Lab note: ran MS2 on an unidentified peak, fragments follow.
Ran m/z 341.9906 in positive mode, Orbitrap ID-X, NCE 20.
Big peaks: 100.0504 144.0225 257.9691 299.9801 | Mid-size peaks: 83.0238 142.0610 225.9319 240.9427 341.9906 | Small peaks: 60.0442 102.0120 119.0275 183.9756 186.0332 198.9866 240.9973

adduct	[M+H]+
neutral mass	340.9834
neutral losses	C2H2O (ketene) to 299.9801
formula	C12H12BrN3O2S
rdbe	8
smiles	CC(=O)NC1=NN(C(C)=O)C(c2ccc(Br)cc2)S1
